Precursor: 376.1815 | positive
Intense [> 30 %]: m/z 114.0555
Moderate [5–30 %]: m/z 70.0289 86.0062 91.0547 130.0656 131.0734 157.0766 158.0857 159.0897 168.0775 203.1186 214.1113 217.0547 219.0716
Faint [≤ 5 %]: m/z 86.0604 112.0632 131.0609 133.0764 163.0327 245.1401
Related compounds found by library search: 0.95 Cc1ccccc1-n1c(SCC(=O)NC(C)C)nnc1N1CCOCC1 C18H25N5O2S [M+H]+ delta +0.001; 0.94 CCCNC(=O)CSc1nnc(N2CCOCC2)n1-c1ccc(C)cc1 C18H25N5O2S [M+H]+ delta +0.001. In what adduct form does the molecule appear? [M+H]+. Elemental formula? C18H25N5O2S. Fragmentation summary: 219.0716 C10H11N4S+, 214.1113 C8H16N5S+, 91.0547 C7H7+, 86.0062 C3H4NS+, 70.0289 C3H4NO+. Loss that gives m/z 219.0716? C8H15NO2. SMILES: CCCNC(=O)CSc1nnc(N2CCOCC2)n1-c1ccccc1C. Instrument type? Bruker timsTOF Pro 2. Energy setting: 60 eV.
